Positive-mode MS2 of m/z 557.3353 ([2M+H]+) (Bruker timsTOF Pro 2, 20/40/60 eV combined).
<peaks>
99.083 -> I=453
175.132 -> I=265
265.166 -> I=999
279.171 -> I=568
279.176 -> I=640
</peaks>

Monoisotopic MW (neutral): 278.1630. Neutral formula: C15H22N2O3. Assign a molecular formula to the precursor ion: C30H45N4O6+. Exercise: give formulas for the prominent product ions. 279.171 C15H23N2O3+. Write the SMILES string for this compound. c1cccc(CCNC(=O)NC2CCCOCC2)c1O.
